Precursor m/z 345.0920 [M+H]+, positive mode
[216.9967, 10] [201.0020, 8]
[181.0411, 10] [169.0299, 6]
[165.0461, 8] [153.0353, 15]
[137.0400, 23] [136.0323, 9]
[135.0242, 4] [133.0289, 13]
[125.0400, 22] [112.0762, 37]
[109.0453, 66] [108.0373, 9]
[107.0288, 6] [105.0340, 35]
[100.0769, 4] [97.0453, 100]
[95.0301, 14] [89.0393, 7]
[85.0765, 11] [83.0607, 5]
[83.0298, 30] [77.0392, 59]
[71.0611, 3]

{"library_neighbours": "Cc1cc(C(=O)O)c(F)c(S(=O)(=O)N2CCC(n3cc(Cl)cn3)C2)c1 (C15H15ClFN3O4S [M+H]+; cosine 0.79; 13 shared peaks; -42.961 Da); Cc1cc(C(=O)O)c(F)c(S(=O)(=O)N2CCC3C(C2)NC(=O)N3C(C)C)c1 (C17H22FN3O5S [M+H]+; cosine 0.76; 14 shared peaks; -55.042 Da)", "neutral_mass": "344.0842", "formula": "C14H17FN2O5S", "precursor_ion": "C14H18FN2O5S+", "fragments": "153.0353 C8H6FO2+, 137.0400 C8H6FO+, 125.0400 C7H6FO+, 112.0762 C6H10NO+, 109.0453 C7H6F+, 105.0340 C7H5O+, 97.0453 C6H6F+, 95.0301 C6H4F+", "groups": "carboxylic acid; lactam; sulfonamide; benzene ring; aryl fluoride", "smiles": "Cc1cc(C(=O)O)c(F)c(S(=O)(=O)N2CCC(=O)N(C)CC2)c1", "instrument": "Bruker timsTOF Pro 2", "collision_energy": "60 eV", "ccs": "168.1"}
